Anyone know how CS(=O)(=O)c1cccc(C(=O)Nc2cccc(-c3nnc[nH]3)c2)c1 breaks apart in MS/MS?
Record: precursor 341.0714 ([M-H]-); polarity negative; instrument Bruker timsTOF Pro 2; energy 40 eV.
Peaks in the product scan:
abundant (>30%):
185.0465
less abundant (5-30%):
92.0259 142.0416 262.0873
low abundance (<5%):
78.9865
